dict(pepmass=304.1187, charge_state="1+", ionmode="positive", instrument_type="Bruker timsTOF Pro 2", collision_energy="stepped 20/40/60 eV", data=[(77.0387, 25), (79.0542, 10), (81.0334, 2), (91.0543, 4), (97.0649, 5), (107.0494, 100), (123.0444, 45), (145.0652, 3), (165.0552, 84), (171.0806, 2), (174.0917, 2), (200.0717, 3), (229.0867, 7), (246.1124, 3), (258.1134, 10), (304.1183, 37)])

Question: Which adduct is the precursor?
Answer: [M+H]+
Question: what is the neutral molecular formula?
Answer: C16H17NO5
Question: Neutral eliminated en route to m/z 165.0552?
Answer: C7H9NO2
Question: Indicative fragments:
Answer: 91.0543 = benzyl/tropylium, 77.0387 = phenyl
Question: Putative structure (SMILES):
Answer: Cc1cc(C(=O)NCc2cccc(OCC(=O)O)c2)c(C)o1
